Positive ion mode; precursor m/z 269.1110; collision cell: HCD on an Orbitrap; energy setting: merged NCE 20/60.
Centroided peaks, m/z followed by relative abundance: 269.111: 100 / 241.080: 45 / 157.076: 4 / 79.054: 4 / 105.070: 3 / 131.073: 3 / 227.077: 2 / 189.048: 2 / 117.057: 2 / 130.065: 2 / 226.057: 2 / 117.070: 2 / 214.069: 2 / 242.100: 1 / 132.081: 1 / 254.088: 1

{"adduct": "[M+H-H2O]+", "formula": "C16H18N2OS", "precursor_ion": "C16H17N2S+", "fragments": "241.080 C14H13N2S+, 79.054 C6H7+", "neutral_losses": "C2H4 (ethylene) to 241.080", "class": "Carbonyl compounds", "smiles": "Cc1ccc(C(=O)Cn2c3c(sc2=N)CCCC3)cc1", "name": "pifithrin"}
